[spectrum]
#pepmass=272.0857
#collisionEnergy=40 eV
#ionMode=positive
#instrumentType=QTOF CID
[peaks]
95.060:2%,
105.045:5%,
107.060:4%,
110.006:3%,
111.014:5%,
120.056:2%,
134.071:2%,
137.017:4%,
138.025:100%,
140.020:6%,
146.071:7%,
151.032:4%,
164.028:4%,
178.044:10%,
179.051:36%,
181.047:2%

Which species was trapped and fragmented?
[M+H]+
Assigned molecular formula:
C14H13N3OS
Tentative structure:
Cn1cc(-c2csc(COc3ccccc3)n2)cn1
